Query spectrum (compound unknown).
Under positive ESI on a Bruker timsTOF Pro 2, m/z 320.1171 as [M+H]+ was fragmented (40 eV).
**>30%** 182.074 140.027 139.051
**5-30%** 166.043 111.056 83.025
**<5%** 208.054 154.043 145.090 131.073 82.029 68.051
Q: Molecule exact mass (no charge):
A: 319.1088
Q: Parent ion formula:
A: C16H19ClN3O2+
Q: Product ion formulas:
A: 182.074 C10H13ClN+; 140.027 C7H7ClN+; 139.051 C6H7N2O2+
Q: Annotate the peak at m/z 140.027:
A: C7H7ClN+
Q: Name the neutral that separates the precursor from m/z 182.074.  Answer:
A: C6H6N2O2
Q: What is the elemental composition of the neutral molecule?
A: C16H18ClN3O2
Q: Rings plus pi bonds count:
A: 9
Q: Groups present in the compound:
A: amide, benzene ring, aryl chloride
Q: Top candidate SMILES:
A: Cc1noc(CCC(=O)N2CC(C)(C)c3c(Cl)cccc32)n1
